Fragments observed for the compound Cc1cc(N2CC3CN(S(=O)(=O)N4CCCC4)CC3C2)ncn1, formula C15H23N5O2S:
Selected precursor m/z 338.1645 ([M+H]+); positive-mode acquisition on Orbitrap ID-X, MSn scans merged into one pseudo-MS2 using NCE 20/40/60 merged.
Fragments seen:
42.0339 44 C2H4N+
44.0495 30 C2H6N+
53.0386 61 C4H5+
92.0493 41 C6H6N+
117.0571 23
118.0650 33
123.0790 30 C6H9N3+
134.0712 23 C7H8N3+
135.0790 43 C7H9N3+
135.0915 36
136.0868 26 C7H10N3+
145.0759 36 C9H9N2+
160.0869 259 C9H10N3+
162.1025 406 C9H12N3+
176.1182 20 C10H14N3+
177.1261 73 C10H15N3+
203.1293 93 C11H15N4+
338.1643 999 C15H24N5O2S+
